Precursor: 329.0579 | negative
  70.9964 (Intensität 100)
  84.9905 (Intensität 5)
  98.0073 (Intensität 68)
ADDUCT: [M-H]-
NEUTRAL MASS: 330.0650
CANDIDATE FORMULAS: C14H13F3N2O2S (+0.6 ppm), C9H17ClFN4O4P (-2.5 ppm), C9H16FN2O8P (+7.1 ppm), C14H10F4N2O3 (+7.3 ppm); 98 CHNOPSFCl formulas within 10 ppm
FORMULA: C14H13F3N2O2S
PRECURSOR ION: C14H12F3N2O2S-
FRAGMENTS: 98.0073 C4H4NS-, 84.9905 CF3O-
SMILES: Cc1ncsc1C(=O)NCCc1ccc(OC(F)(F)F)cc1
INSTRUMENT: Bruker timsTOF Pro 2
COLLISION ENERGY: 40 eV
CCS: 174.0
